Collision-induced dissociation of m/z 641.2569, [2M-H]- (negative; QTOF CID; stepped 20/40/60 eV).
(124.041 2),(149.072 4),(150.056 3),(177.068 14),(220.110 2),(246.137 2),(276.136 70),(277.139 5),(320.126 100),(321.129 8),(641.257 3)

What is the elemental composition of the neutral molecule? C15H19N3O5
Fragmentation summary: 320.126 C15H18N3O5-; 276.136 C14H18N3O3-; 177.068 C9H9N2O2-; 150.056 C8H8NO2-; 149.072 C8H9N2O-
Molecular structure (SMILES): Cc1cc(C(=O)NC(C)c2nc(C(C)(C)C)no2)oc1C(=O)O
